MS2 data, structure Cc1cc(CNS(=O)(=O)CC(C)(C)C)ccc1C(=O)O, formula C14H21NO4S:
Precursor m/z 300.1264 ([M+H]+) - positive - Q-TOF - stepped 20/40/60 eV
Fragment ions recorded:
major (above 30% of base peak): 121.0656 [C8H9O+],149.0607 [C9H9O2+] | moderate (5-30%): 77.0398 [C6H5+],91.0547 [C7H7+],103.0541 [C8H7+],131.0493 [C9H7O+]
